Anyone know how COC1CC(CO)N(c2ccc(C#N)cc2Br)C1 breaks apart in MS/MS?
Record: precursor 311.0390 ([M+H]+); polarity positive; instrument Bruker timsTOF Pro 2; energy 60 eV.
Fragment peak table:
88.031;0.04
90.046;0.03
100.017;0.06 [C7H2N+]
102.034;0.05 [C7H4N+]
115.042;0.22 [C8H5N+]
116.051;0.06
129.044;0.07 [C8H5N2+]
142.053;0.30 [C9H6N2+]
152.052;0.05
155.062;1.00 [C10H7N2+]
156.070;0.06 [C10H8N2+]
166.053;0.04 [C11H6N2+]
168.069;0.04 [C11H8N2+]
169.085;0.04
179.944;0.13 [C7H3BrN+]
181.077;0.07 [C12H9N2+]
